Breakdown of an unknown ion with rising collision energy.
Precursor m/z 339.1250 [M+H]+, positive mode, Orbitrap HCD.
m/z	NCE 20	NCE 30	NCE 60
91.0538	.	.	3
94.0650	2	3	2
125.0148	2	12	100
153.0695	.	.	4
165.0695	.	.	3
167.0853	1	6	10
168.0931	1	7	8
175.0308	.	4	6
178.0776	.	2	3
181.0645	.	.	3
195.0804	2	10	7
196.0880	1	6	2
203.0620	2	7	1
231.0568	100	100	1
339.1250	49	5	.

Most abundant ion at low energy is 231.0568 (C14H12ClO+); at high energy it is 125.0148 (C7H6Cl+).
Q: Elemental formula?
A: C20H19ClN2O
Q: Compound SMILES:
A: Clc1ccccc1COc1cccc(CNCc2cccnc2)c1
